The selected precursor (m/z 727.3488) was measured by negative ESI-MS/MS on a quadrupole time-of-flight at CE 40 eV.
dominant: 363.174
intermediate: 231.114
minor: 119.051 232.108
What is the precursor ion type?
[2M-H]-
Anyone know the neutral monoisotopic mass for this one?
364.1787
Formula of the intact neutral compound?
C22H24N2O3
Give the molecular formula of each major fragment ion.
231.114 C13H15N2O2-
SMILES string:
Cc1ccc(CN2C(=O)CCC2C(=O)N2CCc3cc(O)ccc3C2)cc1
